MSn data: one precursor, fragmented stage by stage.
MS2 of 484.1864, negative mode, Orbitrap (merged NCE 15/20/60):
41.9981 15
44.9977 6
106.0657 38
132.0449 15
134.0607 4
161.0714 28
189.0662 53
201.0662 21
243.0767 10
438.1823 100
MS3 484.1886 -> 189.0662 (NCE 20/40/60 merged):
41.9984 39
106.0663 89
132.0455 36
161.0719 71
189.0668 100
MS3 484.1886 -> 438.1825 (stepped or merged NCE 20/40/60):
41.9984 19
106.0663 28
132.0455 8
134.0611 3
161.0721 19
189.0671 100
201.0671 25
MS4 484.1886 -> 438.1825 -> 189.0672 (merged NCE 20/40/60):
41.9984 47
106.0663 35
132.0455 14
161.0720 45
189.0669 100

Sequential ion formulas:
C28H26N3O5- -(C18H17NO3)-> C10H9N2O2-
C28H26N3O5- -(CH2O2)-> C27H24N3O3- -(C17H15NO)-> C10H9N2O2-
adduct	[M+HCOO]-
formula	C27H25N3O3
smiles	Cc1cccc(N2C(=O)NC(CCC(=O)N3Cc4ccccc4-c4ccccc4C3)C2=O)c1
